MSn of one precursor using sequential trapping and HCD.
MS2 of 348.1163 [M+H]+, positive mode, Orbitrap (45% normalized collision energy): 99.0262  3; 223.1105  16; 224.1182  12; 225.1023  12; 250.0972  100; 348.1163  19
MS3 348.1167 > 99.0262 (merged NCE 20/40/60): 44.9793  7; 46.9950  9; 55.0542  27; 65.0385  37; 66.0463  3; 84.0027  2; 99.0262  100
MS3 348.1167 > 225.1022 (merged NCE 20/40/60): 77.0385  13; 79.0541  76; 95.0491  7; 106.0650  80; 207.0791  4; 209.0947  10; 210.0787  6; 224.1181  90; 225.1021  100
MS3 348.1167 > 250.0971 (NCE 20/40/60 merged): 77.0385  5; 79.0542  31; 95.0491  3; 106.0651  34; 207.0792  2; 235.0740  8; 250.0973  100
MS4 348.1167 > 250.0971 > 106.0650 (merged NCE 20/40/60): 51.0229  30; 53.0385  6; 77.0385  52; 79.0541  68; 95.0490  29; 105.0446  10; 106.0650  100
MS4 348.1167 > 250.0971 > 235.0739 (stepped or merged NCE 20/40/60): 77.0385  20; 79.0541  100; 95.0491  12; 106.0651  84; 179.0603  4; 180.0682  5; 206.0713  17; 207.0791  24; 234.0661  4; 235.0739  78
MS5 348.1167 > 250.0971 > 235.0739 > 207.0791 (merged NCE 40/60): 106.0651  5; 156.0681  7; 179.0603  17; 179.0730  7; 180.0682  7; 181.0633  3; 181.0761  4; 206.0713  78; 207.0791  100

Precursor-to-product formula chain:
C20H18N3OS+ -(C15H11N3O)-> C5H7S+
C20H18N3OS+ -(C5H6S)-> C15H12N3O+ -(C8H4N2O)-> C7H8N+
C20H18N3OS+ -(C5H6S)-> C15H12N3O+ -(CH3)-> C14H9N3O+ -(CO)-> C13H9N3+
Formula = C20H17N3OS
Smiles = Cc1ccc2nc(-c3ccc(NC(=O)Cc4cccs4)cc3)[nH]c2c1
Name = N-[4-(5-methyl-1H-benzimidazol-2-yl)phenyl]-2-(2-thienyl)acetamide
